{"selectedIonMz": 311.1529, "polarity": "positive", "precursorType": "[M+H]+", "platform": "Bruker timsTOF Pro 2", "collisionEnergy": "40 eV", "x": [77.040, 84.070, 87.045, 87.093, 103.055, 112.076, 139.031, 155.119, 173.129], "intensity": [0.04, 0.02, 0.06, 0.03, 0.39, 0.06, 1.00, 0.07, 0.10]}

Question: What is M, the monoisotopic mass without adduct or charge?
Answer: 310.1448
Question: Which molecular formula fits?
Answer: C16H23ClN2O2
Question: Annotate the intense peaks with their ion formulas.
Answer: 173.129 C8H17N2O2+; 139.031 C8H8Cl+; 103.055 C8H7+
Question: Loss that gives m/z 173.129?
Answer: C8H7Cl
Question: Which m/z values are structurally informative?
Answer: 77.040 = phenyl
Question: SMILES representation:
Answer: CC(c1ccc(Cl)cc1)N1CCN(CCCC(=O)O)CC1
